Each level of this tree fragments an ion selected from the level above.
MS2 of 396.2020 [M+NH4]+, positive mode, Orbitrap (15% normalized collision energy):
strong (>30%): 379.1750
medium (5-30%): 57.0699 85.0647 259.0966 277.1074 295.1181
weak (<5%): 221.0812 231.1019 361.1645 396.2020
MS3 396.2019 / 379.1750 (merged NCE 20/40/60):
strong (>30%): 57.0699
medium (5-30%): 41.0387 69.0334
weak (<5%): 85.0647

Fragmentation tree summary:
C20H30NO7+, minus H3N gives C20H27O7+
FORMULA: C20H26O7
SMILES: C=C1C(=O)OC2C1CC(=O)C(C)C(O)(C(=O)C=CC)C2OC(=O)C(C)CC
